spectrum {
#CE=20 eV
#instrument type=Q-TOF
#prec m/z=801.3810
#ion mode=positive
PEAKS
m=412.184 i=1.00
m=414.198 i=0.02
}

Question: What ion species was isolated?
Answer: [2M+Na]+
Question: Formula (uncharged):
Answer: C20H27N3O5
Question: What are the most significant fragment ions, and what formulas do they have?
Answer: 412.184 C20H27N3NaO5+
